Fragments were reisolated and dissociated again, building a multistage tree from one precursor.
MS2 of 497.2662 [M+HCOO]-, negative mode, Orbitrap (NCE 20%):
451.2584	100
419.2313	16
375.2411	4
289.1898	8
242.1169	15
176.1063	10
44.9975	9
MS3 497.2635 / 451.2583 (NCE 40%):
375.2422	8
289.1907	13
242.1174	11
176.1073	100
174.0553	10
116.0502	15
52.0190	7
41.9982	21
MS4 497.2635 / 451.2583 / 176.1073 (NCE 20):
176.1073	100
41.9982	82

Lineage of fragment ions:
C28H37N2O6-, minus CH2O2 gives C27H35N2O4-, minus C16H21NO3 gives C11H14NO-
Give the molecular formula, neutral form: C27H36N2O4. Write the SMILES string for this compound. COC(=O)C(Cc1ccccc1)NC(=O)C(CC(C)C)NC(=O)c1ccc(C(C)(C)C)cc1.
